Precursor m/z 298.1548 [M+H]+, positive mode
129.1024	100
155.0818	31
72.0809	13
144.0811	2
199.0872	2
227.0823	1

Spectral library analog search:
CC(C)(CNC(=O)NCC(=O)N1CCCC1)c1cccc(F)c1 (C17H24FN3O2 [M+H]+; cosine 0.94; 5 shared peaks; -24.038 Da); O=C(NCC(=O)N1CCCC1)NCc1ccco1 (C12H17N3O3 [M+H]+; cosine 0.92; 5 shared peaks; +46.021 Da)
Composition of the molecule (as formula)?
C17H19N3O2
Calculated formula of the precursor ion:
C17H20N3O2+
Annotated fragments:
155.0818 C7H11N2O2+, 129.1024 C6H13N2O+, 72.0809 C4H10N+
What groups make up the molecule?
amide, urea, benzene ring, pyrrolidine
Translate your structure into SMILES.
O=C(NCC(=O)N1CCCC1)Nc1ccc2ccccc2c1
Instrument:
Orbitrap ID-X
Collision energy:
20% (normalized)
